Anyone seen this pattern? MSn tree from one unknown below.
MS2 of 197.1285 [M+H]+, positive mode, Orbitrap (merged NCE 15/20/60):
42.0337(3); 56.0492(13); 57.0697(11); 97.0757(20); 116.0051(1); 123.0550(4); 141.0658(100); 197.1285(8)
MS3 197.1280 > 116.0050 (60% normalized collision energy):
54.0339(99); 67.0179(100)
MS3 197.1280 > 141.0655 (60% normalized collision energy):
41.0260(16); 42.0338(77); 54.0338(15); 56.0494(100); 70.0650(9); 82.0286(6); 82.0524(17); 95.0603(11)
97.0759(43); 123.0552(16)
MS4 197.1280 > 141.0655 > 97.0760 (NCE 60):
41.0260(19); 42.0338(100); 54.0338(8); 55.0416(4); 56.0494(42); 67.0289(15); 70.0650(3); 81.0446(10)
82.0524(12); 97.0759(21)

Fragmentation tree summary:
C10H17N2O2+ -(C4H8)-> C6H9N2O2+ -(CO2)-> C5H9N2+
formula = C10H16N2O2
smiles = Cc1nn(C(C)(C)C)c(C)c1C(=O)O
name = 1-tert-butyl-3,5-dimethyl-1H-pyrazole-4-carboxylic acid
